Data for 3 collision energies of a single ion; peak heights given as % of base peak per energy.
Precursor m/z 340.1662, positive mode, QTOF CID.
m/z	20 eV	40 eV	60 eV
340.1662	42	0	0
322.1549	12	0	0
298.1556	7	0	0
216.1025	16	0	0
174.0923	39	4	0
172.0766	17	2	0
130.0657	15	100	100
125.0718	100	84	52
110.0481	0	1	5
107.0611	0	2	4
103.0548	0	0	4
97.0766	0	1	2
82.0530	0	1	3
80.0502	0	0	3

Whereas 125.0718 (C6H9N2O+) is the most intense fragment under gentle conditions, 130.0657 (C9H8N+) prevails under harsh ones.
{"adduct": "[M+H]+", "fragments": "322.1549 C19H20N3O2+; 216.1025 C13H14NO2+; 174.0923 C11H12NO+; 172.0766 C11H10NO+; 130.0657 C9H8N+; 125.0718 C6H9N2O+", "formula": "C19H21N3O3", "smiles": "CC(=O)N1CC(CCC(=O)Nc2cccn(C)c2=O)c2ccccc21"}
